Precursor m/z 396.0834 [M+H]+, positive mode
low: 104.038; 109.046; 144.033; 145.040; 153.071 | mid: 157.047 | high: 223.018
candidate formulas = C17H15F2N3O4S (+2.5 ppm), C13H21ClF3NO5S (-5.0 ppm), C12H13F4N7O2S (-6.7 ppm), C15H15F2N7S2 (-9.4 ppm); 179 CHNOPSFCl formulas within 10 ppm
formula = C17H15F2N3O4S
smiles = c1cccn2c(S(C)(=O)=O)nc(C(=O)NCc3cccc(OC(F)F)c3)c12
instrument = Bruker timsTOF Pro 2
collision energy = 40 eV
ccs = 189.4
